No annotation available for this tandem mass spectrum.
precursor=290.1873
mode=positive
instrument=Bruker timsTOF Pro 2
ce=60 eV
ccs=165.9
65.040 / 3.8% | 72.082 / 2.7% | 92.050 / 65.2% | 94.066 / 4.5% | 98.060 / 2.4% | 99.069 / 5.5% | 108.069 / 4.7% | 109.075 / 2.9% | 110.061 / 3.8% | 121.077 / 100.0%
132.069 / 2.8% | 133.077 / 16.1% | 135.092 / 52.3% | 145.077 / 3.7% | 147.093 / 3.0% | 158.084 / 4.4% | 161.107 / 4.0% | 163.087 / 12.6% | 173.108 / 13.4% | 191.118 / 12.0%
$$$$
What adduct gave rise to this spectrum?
[M+H]+
MONOISOTOPIC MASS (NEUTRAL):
289.1790
Formula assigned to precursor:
C16H24N3O2+
Formula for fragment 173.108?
C11H13N2+
Which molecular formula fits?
C16H23N3O2
Any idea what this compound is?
1-(6-methylpyridin-2-yl)-3-(pyrrolidine-1-carbonyl)piperidin-3-ol
Annotation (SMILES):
Cc1cccc(N2CCCC(O)(C(=O)N3CCCC3)C2)n1
